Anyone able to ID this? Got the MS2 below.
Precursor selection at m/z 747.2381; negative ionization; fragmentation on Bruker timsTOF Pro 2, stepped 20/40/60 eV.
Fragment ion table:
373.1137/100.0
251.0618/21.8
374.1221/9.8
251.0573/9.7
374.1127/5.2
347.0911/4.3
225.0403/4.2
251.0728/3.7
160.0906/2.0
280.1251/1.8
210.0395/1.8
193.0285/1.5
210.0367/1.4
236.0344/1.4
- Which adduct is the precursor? [2M-H]-
- What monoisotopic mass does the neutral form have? 374.1213
- What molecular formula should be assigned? C18H19FN4O2S
- In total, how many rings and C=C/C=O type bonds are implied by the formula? 11
- Predicted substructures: sulfonamide, benzene ring, pyridine, pyrazole, aryl fluoride
- Connectivity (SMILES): Cc1nn(C)c2ncc(S(=O)(=O)NC3CC(c4cccc(F)c4)C3)cc12
